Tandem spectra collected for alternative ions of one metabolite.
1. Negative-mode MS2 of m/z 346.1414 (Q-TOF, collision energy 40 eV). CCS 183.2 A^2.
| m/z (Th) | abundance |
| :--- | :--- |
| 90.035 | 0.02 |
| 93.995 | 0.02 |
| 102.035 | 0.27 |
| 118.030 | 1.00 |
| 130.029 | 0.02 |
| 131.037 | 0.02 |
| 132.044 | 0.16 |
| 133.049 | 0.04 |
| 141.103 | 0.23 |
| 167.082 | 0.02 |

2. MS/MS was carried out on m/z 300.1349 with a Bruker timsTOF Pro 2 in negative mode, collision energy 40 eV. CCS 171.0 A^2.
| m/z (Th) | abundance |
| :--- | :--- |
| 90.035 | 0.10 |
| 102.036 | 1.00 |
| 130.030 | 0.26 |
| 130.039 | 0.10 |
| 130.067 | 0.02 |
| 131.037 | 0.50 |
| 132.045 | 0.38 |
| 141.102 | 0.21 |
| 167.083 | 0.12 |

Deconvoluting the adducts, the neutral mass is 301.1432 from 346.1414 as [M+HCOO]-, 301.1422 from 300.1349 as [M-H]-.
{"formula": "C16H19N3O3", "fragments": "from the [M+HCOO]- precursor, 141.103 C7H13N2O-; 132.044 C8H6NO-; 118.030 C7H4NO-; 102.035 C7H4N-", "smiles": "CC1CCC(C(N)=O)CN1C(=O)COc1ccc(C#N)cc1"}
